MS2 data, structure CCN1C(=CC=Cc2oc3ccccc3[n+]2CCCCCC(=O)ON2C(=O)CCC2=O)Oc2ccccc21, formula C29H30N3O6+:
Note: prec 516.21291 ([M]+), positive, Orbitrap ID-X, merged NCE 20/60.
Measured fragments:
medium, 5 to 30% at m/z 69.06979 [C5H9+],304.12081 [C19H16N2O2+],305.12862 [C19H17N2O2+],196.07579 [C13H10NO+],159.06788 [C10H9NO+],171.06789 [C11H9NO+],276.08962 [C17H12N2O2+],158.06000 [C10H8NO+],317.12843 [C20H17N2O2+],275.08193 [C17H11N2O2+],331.14389 [C21H19N2O2+],157.05225 [C10H7NO+],186.09141 [C12H12NO+],277.09739 [C17H13N2O2+],146.05999 [C9H8NO+],184.07609 [C12H10NO+].
strong, over 30% at m/z 170.06012 [C11H8NO+],172.07573 [C11H10NO+],516.21265 [C29H30N3O6+],197.08354 [C13H11NO+].
